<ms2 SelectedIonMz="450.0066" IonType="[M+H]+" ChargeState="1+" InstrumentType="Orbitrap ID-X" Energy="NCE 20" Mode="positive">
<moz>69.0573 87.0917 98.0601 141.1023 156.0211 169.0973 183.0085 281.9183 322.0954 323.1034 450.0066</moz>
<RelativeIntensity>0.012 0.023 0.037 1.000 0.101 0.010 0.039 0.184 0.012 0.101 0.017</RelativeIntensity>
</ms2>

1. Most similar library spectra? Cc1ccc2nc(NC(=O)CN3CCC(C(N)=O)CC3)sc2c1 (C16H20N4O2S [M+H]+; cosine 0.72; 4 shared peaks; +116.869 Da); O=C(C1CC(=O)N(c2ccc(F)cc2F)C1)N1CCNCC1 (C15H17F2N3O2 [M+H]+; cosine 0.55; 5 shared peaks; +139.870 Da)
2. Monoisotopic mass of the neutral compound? 449.0003
3. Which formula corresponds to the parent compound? C15H17ClIN3O3
4. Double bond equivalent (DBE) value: 8
5. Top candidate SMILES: C=CC(=O)N1CCN(C(=O)CNc2cc(I)c(Cl)cc2O)CC1
6. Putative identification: K-Ras(G12C) inhibitor 12
